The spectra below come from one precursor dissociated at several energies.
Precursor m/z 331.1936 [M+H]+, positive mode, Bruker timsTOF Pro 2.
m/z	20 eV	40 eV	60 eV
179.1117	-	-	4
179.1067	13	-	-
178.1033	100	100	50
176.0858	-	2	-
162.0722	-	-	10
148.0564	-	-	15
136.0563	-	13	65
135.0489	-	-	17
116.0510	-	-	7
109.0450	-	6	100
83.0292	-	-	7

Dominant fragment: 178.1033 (C11H13FN+) at low energy, 109.0450 (C7H6F+) at high energy.
- Chemical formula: C18H23FN4O
- Suggested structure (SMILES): OC1CC(NCc2c(F)cccc2N2CCCC2)C1n1cccn1
